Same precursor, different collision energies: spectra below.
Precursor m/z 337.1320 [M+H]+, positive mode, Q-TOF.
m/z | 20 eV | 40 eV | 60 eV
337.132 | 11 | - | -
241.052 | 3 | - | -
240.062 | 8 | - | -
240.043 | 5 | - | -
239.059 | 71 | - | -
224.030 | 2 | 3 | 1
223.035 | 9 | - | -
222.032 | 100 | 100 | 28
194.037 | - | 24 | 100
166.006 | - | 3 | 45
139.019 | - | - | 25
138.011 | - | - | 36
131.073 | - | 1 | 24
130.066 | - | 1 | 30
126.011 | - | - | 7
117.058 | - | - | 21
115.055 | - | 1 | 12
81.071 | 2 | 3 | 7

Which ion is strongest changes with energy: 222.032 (C11H9ClNO2+) at the low end, 194.037 (C10H9ClNO+) at the high end.
Major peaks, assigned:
239.059 C11H12ClN2O2+, 222.032 C11H9ClNO2+, 194.037 C10H9ClNO+, 166.006 C8H5ClNO+, 139.019 C10H3O+, 138.011 C7H5ClN+, 131.073 C9H9N+, 130.066 C9H8N+
Elemental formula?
C17H21ClN2O3
Structure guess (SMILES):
O=C(NC1(CO)CCCC1)c1cc(N2CCCC2=O)ccc1Cl
